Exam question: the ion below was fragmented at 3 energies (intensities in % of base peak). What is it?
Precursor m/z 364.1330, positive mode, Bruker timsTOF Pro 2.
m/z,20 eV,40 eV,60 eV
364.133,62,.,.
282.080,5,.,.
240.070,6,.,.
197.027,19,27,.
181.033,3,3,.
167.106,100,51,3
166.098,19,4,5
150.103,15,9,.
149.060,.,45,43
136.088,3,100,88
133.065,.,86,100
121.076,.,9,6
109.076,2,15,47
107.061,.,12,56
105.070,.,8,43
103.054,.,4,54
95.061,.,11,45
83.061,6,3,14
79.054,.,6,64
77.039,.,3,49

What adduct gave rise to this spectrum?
[M+H]+
What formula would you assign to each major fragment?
197.027 C9H9O3S+; 166.098 C8H12N3O+; 150.103 C8H12N3+; 136.088 C7H10N3+; 133.065 C9H9O+; 109.076 C6H9N2+; 107.061 C6H7N2+; 105.070 C8H9+
Empirical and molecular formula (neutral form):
C17H21N3O4S
Connectivity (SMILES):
c1(S(=O)(=O)N2CCOC(c3cnn(C)c3)C2)ccc2c(c1)CC(C)O2
